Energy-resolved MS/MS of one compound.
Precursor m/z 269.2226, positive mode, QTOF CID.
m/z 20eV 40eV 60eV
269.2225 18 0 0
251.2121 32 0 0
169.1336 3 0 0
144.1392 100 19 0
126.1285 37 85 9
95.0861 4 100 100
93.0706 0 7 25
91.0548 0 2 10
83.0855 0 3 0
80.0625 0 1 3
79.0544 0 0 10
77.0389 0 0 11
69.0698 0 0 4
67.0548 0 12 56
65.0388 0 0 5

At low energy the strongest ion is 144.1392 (C8H18NO+), but at high energy 95.0861 (C7H11+) outgrows it.
1. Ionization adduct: [M+H]+
2. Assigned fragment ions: 251.2121 C15H27N2O+; 144.1392 C8H18NO+; 126.1285 C8H16N+; 95.0861 C7H11+; 93.0706 C7H9+; 79.0544 C6H7+; 67.0548 C5H7+
3. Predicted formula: C15H28N2O2
4. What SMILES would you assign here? CC(NC(=O)N(C)CC1CCCCC1O)C1CCC1
